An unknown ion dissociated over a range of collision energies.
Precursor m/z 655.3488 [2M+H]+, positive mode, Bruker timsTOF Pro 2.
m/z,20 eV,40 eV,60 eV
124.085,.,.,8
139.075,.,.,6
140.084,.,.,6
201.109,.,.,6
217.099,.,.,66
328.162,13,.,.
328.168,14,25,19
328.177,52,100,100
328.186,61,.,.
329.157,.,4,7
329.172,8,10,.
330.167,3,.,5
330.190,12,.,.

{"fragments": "328.177 C17H22N5O2+, 217.099 C12H13N2O2+", "formula": "C17H21N5O2", "smiles": "CCn1cnnc1C1CN(CCOc2cccc(C#N)c2)CCO1", "name": "3-{2-[2-(4-ethyl-4H-1,2,4-triazol-3-yl)morpholin-4-yl]ethoxy}benzonitrile"}
